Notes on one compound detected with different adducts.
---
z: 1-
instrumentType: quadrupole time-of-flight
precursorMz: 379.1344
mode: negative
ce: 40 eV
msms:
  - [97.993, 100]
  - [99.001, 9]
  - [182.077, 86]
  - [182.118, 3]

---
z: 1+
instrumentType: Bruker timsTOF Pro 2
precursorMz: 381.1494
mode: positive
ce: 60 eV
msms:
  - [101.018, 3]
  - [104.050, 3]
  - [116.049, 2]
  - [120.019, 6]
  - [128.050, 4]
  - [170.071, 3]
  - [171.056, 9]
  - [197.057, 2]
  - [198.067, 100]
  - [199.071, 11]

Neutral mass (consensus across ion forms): 380.1417 from 379.1344 as [M-H]-; 380.1421 from 381.1494 as [M+H]+
Anyone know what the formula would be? C19H20N6OS
Main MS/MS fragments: from the [M-H]- precursor, 182.077 C8H12N3S-; 99.001 C3H3N2S-; 97.993 C3H2N2S-
Identify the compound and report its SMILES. O=C(Nc1cnc(-c2ccccc2)nc1)N1CCC(Nc2nccs2)CC1
Name: N-(2-phenylpyrimidin-5-yl)-4-[(1,3-thiazol-2-yl)amino]piperidine-1-carboxamide
